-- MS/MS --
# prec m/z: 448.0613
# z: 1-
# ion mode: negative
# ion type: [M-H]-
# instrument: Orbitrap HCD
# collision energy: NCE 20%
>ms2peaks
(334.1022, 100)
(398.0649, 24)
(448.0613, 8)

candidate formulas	C22H21ClFNO2S2 (-0.1 ppm), C20H17F2N3O3S2 (+1.4 ppm), C23H8F5N5 (-3.1 ppm), C24H16ClNO6 (+4.4 ppm), C13H14F3N9O2S2 (+4.9 ppm); 170 CHNOPSFCl formulas within 5 ppm
formula	C20H17F2N3O3S2
groups	amide; sulfone; thioether; benzene ring; pyrazole
smiles	Cc1ccc(-n2nc3c(c2NC(=O)c2ccccc2S(=O)(=O)C(F)F)CSC3)cc1
